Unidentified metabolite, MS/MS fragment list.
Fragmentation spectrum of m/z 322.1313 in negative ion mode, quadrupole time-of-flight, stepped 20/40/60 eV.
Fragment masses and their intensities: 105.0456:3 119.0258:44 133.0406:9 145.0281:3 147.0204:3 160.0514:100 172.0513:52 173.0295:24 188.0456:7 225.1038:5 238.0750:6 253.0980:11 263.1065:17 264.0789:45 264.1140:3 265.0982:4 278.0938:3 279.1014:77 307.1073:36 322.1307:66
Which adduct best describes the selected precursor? [M-H]-
Best-fit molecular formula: C17H17N5O2
2D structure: COc1ccc(NC(=O)c2cccc(C)c2)cc1-n1nnnc1C
